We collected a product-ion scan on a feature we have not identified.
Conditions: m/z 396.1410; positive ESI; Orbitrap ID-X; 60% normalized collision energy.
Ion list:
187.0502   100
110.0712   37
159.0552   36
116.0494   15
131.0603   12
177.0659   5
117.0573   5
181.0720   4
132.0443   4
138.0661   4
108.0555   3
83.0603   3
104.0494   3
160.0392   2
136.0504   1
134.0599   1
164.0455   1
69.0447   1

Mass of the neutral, [M+H]+ basis: 396.1410 - 1.0073 = 395.1337 Da
Mass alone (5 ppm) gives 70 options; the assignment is C18H17N7O4, error -1.2 ppm, RDBE 14.
Which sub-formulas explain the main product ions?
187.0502 C10H7N2O2+, loss of C8H11N5O2
181.0720 C7H9N4O2+, loss of C11H9N3O2
159.0552 C9H7N2O+, loss of C9H11N5O3
131.0603 C8H7N2+, loss of C10H11N5O4
117.0573 C8H7N+, loss of C10H11N6O4
116.0494 C8H6N+, loss of C10H12N6O4
110.0712 C5H8N3+, loss of C13H10N4O4
Fragment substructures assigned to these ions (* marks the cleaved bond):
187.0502 *C(=O)c1ccc(-n2cc[nH]c2=O)cc1
181.0720 *C1(c2nccn2C)NC(=O)NC1=O
159.0552 *c1ccc(-n2cc[nH]c2=O)cc1
Answer: C18H17N7O4, C(NC(=O)c1ccc(-n2cc[nH]c2=O)cc1)C1(c2nccn2C)NC(=O)NC1=O
